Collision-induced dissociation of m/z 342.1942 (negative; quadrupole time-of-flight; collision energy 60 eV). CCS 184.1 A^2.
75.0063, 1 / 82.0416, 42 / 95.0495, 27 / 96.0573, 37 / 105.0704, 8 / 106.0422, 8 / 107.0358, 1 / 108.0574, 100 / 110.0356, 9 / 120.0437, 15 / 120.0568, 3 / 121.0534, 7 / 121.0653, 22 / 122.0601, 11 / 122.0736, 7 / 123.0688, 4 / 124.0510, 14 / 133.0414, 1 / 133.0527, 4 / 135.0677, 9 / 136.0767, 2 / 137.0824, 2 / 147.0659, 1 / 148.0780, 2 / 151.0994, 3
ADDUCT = [M-H]-
NEUTRAL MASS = 343.2008
CANDIDATE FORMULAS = C13H28F3N5S (-0.8 ppm), C10H27ClFN9O (+1.1 ppm), C15H26FN5O3 (-1.4 ppm), C18H25N5O2 (+1.9 ppm), C18H30FNO2S (+9.8 ppm); 29 CHNOPSFCl formulas within 10 ppm
FORMULA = C18H25N5O2
FRAGMENTS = 124.0510 C5H6N3O-; 122.0601 C7H8NO-; 108.0574 C5H6N3-; 96.0573 C4H6N3-; 82.0416 C3H4N3-
SMILES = C1CN(CC(=O)NCCc2ccccc2C)CC(c2nc(C)n[nH]2)O1
